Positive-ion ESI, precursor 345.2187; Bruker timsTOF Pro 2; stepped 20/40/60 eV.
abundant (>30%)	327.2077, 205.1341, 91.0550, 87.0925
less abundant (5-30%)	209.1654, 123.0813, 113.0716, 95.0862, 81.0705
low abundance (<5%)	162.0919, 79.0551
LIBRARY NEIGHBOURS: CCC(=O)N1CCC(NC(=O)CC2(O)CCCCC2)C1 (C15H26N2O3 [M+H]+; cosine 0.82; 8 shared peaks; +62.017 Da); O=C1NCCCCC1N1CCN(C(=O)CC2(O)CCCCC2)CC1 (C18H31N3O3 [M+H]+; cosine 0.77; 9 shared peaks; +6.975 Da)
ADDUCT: [M+H]+
NEUTRAL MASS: 344.2100
CANDIDATE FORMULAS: C17H29FN2O4 (+0.8 ppm), C20H28N2O3 (+4.2 ppm), C12H27F3N6O2 (-9.7 ppm); 27 CHNOPSFCl formulas within 10 ppm
FORMULA: C20H28N2O3
NEUTRAL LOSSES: H2O (water) to 327.2077
GROUPS: amide, alcohol, benzene ring, piperazine
SMILES: O=C(Cc1ccccc1)N1CCN(C(=O)CC2(O)CCCCC2)CC1
